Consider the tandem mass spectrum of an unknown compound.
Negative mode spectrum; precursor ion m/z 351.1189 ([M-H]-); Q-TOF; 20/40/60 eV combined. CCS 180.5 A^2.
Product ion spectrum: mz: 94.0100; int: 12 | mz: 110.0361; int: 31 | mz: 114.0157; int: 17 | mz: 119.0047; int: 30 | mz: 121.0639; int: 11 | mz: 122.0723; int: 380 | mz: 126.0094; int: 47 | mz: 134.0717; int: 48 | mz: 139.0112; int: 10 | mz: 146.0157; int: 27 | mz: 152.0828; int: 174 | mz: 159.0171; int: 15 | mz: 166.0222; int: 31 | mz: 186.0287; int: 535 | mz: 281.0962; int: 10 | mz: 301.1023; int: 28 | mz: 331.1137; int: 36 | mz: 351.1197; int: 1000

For [M-H]- the neutral molecule weighs 351.1189 + 1.0073 = 352.1262.
Of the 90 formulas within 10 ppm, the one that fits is C15H15F3N6O (+0.7 ppm, RDBE 10).
Fragments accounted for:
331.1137 C15H13F2N6O-, loss of hydrogen fluoride (FH)
186.0287 C7H3F3N3-, loss of C8H11N3O
166.0222 C7H2F2N3-, loss of C8H12FN3O
152.0828 C7H10N3O-, loss of C8H4F3N3
134.0717 C7H8N3-, loss of C8H6F3N3O
122.0723 C6H8N3-, loss of C9H6F3N3O
110.0361 C4H4N3O-, loss of C11H10F3N3
Annotation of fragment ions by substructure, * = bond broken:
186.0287 *Nc1ccc(C(F)(F)F)c(C#N)n1
152.0828 *C1CCOC1c1nnc(C)[nH]1
134.0717 *CNc1ccc(*)c(C#N)n1
110.0361 *OC(*)c1nnc(C)[nH]1
Formula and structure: C15H15F3N6O; Cc1nnc(C2OCCC2CNc2ccc(C(F)(F)F)c(C#N)n2)[nH]1
Isomeric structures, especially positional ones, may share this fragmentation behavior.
